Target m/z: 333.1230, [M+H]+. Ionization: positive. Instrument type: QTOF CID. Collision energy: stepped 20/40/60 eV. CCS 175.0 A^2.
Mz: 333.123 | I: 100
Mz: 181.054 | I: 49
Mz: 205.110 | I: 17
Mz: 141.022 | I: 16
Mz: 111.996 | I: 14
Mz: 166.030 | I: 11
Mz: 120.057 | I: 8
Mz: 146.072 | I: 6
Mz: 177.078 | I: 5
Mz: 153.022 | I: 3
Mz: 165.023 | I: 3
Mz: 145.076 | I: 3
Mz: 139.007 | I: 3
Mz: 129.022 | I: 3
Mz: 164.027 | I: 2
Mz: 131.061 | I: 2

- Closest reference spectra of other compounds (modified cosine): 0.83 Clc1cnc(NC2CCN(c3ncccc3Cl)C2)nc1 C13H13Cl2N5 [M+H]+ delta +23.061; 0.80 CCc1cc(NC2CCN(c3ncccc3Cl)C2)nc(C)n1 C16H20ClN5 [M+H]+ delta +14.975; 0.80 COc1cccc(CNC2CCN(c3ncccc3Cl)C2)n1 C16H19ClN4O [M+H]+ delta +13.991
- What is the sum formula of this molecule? C15H17ClN6O
- What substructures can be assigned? amide; pyridine; pyrrolidine; aryl chloride
- Resolved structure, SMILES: CNC(=O)c1ccc(NC2CCN(c3ncccc3Cl)C2)nn1
